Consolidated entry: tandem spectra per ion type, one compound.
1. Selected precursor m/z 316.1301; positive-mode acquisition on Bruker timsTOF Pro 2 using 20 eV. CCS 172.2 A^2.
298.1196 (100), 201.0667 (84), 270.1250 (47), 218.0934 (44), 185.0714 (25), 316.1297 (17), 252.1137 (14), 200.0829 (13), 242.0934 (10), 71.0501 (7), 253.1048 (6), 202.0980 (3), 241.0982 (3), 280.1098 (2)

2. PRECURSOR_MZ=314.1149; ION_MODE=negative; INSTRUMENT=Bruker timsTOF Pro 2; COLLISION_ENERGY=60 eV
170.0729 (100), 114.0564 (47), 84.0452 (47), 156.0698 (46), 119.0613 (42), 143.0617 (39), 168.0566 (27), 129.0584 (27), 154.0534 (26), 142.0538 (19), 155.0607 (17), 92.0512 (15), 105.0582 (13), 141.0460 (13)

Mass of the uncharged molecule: 315.1228 from 316.1301 as [M+H]+; 315.1222 from 314.1149 as [M-H]-.
What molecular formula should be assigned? C16H17N3O4. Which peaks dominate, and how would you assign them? from the [M-H]- precursor, 170.0729 C10H8N3-, 156.0698 C10H8N2-, 143.0617 C9H7N2-, 114.0564 C5H8NO2-, 84.0452 C4H6NO-. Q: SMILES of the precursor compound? O=C(O)c1ccn(-c2cccc(CNC(=O)C3CCCO3)c2)n1.
